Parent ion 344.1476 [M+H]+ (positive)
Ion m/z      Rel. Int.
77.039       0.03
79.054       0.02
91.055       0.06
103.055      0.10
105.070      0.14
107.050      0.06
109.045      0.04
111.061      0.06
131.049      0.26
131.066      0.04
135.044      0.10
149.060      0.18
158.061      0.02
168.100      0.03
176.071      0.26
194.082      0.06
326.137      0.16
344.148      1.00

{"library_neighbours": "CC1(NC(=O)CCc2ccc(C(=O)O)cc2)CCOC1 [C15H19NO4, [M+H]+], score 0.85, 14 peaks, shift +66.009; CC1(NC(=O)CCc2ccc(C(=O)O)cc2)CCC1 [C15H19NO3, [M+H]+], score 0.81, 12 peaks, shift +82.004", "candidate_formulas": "C10H20F3N7OS (+0.3 ppm), C12H26FN3O3S2 (+1.1 ppm), C17H20F3NO3 (+2.3 ppm), C7H18F5N7O3 (+3.5 ppm); 54 CHNOPSFCl formulas within 10 ppm", "formula": "C17H20F3NO3", "fragments": "326.137 C17H19F3NO2+; 131.049 C9H7O+; 105.070 C8H9+", "smiles": "O=C(CCc1ccc(C(=O)O)cc1)NC1CCCC(C(F)(F)F)C1", "instrument": "Bruker timsTOF Pro 2", "collision_energy": "stepped 20/40/60 eV", "ccs": "181.4"}
